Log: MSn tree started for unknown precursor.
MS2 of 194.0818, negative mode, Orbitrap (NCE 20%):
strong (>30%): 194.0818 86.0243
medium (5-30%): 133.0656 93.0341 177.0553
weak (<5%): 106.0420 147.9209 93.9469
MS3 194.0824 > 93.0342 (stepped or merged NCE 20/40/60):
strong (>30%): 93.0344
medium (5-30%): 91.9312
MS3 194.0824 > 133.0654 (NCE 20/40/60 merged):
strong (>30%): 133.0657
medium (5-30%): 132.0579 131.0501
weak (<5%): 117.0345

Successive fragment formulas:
C10H12NO3- -(C4H7NO2)-> C6H5O-
C10H12NO3- -(CH3NO2)-> C9H9O-
{"adduct": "[M-H]-", "formula": "C10H13NO3", "class": "Phenylpropanoids and polyketides > Phenylpropanoic acids", "name": "Metyrosine", "smiles": "c1(CC(C)(N)C(=O)O)ccc(O)cc1"}
